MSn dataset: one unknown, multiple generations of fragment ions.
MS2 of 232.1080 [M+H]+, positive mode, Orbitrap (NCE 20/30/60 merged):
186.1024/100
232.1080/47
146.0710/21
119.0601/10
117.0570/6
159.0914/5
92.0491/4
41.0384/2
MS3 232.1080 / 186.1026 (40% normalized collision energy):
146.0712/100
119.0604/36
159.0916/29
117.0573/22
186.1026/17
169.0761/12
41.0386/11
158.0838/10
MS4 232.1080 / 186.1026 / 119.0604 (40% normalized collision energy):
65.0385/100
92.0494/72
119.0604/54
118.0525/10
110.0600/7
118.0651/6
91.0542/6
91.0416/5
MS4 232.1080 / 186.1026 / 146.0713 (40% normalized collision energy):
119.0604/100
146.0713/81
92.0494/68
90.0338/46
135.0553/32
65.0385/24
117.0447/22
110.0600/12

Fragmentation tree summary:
C12H14N3O2+, minus CH2O2 gives C11H12N3+, minus C3H4 gives C8H8N3+
Best-fit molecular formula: C12H13N3O2. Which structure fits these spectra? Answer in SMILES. Cc1cnc2c(c1)c(C1CC1)nn2CC(=O)O.
